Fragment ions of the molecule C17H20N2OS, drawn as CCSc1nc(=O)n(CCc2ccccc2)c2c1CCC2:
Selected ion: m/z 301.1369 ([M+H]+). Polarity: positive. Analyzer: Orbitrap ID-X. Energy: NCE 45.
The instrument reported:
mz,intensity,formula
62.019,5,C2H6S+
79.054,4,C6H7+
91.054,40,C7H7+
103.054,3,C8H7+
105.070,100,C8H9+
112.112,5,
163.087,2,C9H11N2O+
169.043,18,C7H9N2OS+
197.075,25,C9H13N2OS+
301.137,4,C17H21N2OS+
